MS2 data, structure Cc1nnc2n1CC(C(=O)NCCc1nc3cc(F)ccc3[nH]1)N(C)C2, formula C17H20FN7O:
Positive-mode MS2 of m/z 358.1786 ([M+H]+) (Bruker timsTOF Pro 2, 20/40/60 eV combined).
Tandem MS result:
(358.1805, 999),(208.1206, 60),(206.0730, 23),(196.1201, 70),(179.0938, 34),(163.0674, 244),(151.0987, 218),(151.0672, 22),
(150.0595, 25),(125.0808, 41),(110.0719, 45),(84.0563, 23)
Ion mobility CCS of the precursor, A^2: 178.9
